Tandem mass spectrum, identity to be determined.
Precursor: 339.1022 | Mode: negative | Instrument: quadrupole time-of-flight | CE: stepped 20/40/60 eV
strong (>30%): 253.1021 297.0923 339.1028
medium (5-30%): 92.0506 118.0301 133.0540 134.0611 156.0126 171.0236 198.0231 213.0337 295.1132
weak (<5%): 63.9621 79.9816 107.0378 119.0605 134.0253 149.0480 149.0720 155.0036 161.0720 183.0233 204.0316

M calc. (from [M-H]-): 339.1022 + 1.0073 = 340.1095 Da
Exam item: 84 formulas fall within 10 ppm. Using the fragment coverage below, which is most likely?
C15H20N2O5S +0.5 ppm, 100%
C13H22F2N2O2S2 +1.2 ppm, 97%
C17H17N4O2P +1.7 ppm, 100%
C16H13FN6O2 +3.2 ppm, 99%
C9H21N6O4PS +3.6 ppm, 100%
C17H17N4O2P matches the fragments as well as C15H20N2O5S; still, the formula is C15H20N2O5S (+0.5 ppm, RDBE 7).
Formulas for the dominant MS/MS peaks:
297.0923 C13H17N2O4S-, loss of ketene (C2H2O)
295.1132 C14H19N2O3S-, loss of carbon dioxide (CO2)
253.1021 C12H17N2O2S-, loss of C3H2O3
213.0337 C8H9N2O3S-, loss of C7H10O2
198.0231 C8H8NO3S-, loss of C7H11NO2
171.0236 C6H7N2O2S-, loss of C9H12O3
156.0126 C6H6NO2S-, loss of C9H13NO3
134.0611 C8H8NO-, loss of C7H11NO4S
133.0540 C8H7NO-, loss of C7H12NO4S
Substructures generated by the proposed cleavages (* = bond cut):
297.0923 *Nc1ccc(S(=O)(=O)N2CCCC2CCC(=O)O)cc1
295.1132 *CCC1CCCN1S(=O)(=O)c1ccc(NC(C)=O)cc1
253.1021 *CCC1CCCN1S(=O)(=O)c1ccc(N*)cc1
213.0337 *N(*)S(=O)(=O)c1ccc(NC(C)=O)cc1
The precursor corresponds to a C15H20N2O5S species with structure CC(=O)Nc1ccc(S(=O)(=O)N2CCCC2CCC(=O)O)cc1.
